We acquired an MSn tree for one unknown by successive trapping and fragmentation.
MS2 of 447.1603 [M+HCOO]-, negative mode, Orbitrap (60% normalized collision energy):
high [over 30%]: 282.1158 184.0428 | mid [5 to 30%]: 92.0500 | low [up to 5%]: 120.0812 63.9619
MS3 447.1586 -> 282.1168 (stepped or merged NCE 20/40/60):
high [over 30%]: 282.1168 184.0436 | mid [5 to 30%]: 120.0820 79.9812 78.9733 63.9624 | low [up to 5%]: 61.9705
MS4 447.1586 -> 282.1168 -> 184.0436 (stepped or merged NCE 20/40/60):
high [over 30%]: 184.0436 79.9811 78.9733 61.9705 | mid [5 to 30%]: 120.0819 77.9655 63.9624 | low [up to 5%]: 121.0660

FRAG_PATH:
C22H27N2O6S- -(C8H7NO3)-> C14H20NO3S- -(C6H10O)-> C8H10NO2S-
{"formula": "C21H26N2O4S", "smiles": "c1(C)ccc(C)c(S(=O)(=O)NC2CCCC(OC(=O)Nc3ccccc3)C2)c1"}
